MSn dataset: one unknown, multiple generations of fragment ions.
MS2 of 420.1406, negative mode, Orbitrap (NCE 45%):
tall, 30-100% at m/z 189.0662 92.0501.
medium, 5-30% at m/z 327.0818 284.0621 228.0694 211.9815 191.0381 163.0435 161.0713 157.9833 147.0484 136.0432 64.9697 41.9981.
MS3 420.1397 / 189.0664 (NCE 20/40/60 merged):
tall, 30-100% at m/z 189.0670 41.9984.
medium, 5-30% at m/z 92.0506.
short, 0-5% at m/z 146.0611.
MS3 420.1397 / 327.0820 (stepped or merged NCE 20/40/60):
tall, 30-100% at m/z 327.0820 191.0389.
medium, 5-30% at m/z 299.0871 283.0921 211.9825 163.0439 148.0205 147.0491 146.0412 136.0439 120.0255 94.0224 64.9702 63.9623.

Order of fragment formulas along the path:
C20H23FN3O4S-, minus C10H14FNO2S gives C10H9N2O2-
C20H23FN3O4S-, minus C6H7N gives C14H16FN2O4S-
ADDUCT	[M-H]-
FORMULA	C20H24FN3O4S
SMILES	CCN(CC)S(=O)(=O)c1cc(C(=O)NC(C)C(=O)Nc2ccccc2)ccc1F
